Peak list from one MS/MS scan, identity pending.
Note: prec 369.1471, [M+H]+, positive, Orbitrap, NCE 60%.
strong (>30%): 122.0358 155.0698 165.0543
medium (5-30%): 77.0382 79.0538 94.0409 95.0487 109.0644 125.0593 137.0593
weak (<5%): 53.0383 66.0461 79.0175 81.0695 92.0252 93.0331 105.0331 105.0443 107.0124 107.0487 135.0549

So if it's [M+H]+, the molecule itself is 369.1471 - 1.0073 = 368.1398 Da.
Of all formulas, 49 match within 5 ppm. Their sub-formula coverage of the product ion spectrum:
C11H25N6O4PS +0.7 ppm, 100%
C17H24N2O5S -2.1 ppm, 100%
C15H18F2N6O3 -2.8 ppm, 100%
In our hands C17H24N2O5S and C15H18F2N6O3 covered the product ions equally; we went with C17H24N2O5S (-2.1 ppm, RDBE 7).
Here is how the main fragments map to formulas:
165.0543 C9H9O3+, loss of C8H16N2O2S
137.0593 C8H9O2+, loss of C9H16N2O3S
125.0593 C7H9O2+, loss of C10H16N2O3S
122.0358 C7H6O2+, loss of C10H19N2O3S
109.0644 C7H9O+, loss of C10H16N2O4S
95.0487 C6H7O+, loss of C11H18N2O4S
79.0538 C6H7+, loss of C11H18N2O5S
For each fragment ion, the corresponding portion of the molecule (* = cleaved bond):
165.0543 *C(=O)c1cc(OC)cc(OC)c1
137.0593 *c1cc(OC)cc(OC)c1
Assigned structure COc1cc(OC)cc(C(=O)N2CCN(C3CCS(=O)(=O)C3)CC2)c1; molecular formula C17H24N2O5S.
